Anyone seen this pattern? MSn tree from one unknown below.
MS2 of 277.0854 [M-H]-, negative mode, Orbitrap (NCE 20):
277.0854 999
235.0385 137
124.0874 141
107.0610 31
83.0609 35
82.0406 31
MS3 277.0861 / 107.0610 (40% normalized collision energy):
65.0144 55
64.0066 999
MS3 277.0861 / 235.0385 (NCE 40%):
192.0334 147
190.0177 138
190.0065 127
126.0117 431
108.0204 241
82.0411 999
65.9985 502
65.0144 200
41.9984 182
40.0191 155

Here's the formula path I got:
C13H14ClN4O-, minus C7H7ClN2O gives C6H7N2-
C13H14ClN4O-, minus C3H6 gives C10H8ClN4O-
Question: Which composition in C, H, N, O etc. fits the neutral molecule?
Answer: C13H15ClN4O
Question: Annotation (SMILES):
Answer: CC(C)n1ncc(C(=O)Nc2ccc(Cl)cc2)c1N
